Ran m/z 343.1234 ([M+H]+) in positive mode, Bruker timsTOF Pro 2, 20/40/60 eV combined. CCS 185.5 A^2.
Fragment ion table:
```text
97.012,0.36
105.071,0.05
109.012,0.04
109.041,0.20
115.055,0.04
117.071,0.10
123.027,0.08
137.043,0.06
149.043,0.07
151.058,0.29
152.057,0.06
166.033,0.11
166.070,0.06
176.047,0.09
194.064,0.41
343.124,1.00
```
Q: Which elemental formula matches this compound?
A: C17H18N4O2S
Q: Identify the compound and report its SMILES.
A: Cn1ccc(-c2cc(C(=O)N3CCC(c4ccsc4)CC3)no2)n1
